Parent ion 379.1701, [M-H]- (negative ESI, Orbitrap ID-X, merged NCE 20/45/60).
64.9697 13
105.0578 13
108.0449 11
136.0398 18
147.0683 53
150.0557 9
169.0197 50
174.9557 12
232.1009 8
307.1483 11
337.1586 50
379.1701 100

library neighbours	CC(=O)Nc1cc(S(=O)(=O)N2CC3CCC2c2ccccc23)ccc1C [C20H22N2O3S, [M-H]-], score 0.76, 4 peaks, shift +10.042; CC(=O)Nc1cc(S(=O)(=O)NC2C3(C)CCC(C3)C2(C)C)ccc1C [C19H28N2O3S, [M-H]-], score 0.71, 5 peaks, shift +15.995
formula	C19H28N2O4S
fragments	337.1586 C17H25N2O3S-; 169.0197 C7H7NO2S-; 147.0683 C9H9NO-
groups	amide, sulfonamide, benzene ring, piperidine
smiles	CC(=O)Nc1cc(S(=O)(=O)N2CCCC(CC3CCOC3)C2)ccc1C
